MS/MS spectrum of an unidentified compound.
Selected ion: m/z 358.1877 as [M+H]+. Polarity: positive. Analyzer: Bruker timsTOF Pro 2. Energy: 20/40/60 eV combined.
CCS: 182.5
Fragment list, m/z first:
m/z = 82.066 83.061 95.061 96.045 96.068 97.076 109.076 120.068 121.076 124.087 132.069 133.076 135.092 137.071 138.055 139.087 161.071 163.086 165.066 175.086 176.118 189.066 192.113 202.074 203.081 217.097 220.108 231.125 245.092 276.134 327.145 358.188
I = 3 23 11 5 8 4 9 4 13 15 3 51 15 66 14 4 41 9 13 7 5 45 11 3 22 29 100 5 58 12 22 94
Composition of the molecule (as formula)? C18H23N5O3. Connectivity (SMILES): COc1ccc(N(C)C(=O)C2CCC(=O)N(C)C2c2nccn2C)cn1.
